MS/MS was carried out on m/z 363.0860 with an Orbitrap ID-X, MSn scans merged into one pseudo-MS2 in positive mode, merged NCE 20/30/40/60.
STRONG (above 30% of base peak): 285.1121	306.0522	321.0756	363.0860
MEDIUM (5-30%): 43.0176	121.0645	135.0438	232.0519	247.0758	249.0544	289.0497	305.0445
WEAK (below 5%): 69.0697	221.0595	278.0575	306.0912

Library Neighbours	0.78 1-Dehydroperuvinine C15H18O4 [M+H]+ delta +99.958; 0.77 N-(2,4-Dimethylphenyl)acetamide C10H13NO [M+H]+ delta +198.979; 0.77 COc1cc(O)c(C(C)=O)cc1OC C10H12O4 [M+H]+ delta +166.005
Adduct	[M+H-2H2O]+
Candidate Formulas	C21H18O8 (-0.8 ppm), C11H22ClF3N4O4S (-1.0 ppm), C10H23FN2O11S (-2.0 ppm), C12H23ClF4N4S2 (+2.4 ppm); 105 CHNOPSFCl formulas within 5 ppm
Formula	C21H18O8
Np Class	Polyketides > Polycyclic aromatic polyketides
Smiles	c1ccc2c(c1OC)C(=O)c1c(O)c3c(c(O)c1C2=O)CC(O)(C(C)=O)CC3O
Name	Daunomycinone
